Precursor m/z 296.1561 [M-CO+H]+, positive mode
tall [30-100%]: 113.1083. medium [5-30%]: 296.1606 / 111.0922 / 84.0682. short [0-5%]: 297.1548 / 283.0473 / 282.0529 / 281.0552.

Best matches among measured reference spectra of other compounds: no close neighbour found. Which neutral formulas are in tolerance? C9H16F3N9O (+2.3 ppm), C16H19F2N3O2 (-2.5 ppm), C14H21N5O2S (+6.6 ppm), C11H19F2N5O4 (+10.0 ppm); 36 CHNOPSFCl formulas within 10 ppm. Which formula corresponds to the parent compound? C16H19F2N3O2. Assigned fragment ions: 113.1083 C6H13N2+; 111.0922 C6H11N2+; 84.0682 C4H8N2+. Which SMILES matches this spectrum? O=C(NCCc1cccc(F)c1F)N1CCN(C2CC2)C(=O)C1. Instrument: Bruker timsTOF Pro 2. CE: 20 eV. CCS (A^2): 159.5.
